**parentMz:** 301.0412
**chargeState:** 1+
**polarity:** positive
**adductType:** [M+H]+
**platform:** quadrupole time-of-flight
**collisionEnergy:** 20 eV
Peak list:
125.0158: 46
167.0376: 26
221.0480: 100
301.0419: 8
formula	C12H13ClN2O3S
precursor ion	C12H14ClN2O3S+
fragments	221.0480 C11H10ClN2O+, 167.0376 C8H8ClN2+, 125.0158 C7H6Cl+
diagnostic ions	125.0158 = chlorobenzyl
smiles	CS(=O)(=O)CCc1nc(Cc2ccccc2Cl)no1
